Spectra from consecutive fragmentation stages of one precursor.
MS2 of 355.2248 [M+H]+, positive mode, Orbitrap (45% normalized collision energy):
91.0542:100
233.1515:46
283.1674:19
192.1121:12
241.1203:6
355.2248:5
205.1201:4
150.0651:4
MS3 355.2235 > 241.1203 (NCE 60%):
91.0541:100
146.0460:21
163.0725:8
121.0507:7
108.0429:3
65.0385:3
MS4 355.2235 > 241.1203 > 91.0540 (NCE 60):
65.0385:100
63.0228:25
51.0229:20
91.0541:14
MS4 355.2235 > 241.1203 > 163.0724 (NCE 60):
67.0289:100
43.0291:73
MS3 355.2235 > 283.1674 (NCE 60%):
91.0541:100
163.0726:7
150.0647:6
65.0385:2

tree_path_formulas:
C19H27N6O+ -(C7H14O)-> C12H13N6+ -(C5H6N6)-> C7H7+
C19H27N6O+ -(C4H8O)-> C15H19N6+
FORMULA: C19H26N6O
NAME: Ca2+ channel agonist 1
SMILES: CCCn1cnc2c(NCc3ccccc3)nc(NC(CC)CO)nc21
